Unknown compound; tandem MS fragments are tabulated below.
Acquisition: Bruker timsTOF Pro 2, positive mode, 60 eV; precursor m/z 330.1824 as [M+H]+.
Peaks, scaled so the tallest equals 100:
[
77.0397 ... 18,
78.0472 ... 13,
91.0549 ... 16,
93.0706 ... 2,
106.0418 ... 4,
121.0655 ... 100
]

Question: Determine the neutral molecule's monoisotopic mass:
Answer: 329.1739
Question: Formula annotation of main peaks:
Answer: 121.0655 C8H9O+, 106.0418 C5H4N3+, 91.0549 C7H7+, 78.0472 C6H6+, 77.0397 C6H5+
Question: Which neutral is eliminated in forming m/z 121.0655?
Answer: C10H15N3O2
Question: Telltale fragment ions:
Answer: 121.0655 = methoxybenzyl; 91.0549 = benzyl/tropylium; 77.0397 = phenyl
Question: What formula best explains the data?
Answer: C18H23N3O3
Question: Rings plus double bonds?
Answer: 9
Question: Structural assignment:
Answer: COc1ccc(Cn2ccc(NC(=O)C3(O)CCCCC3)n2)cc1
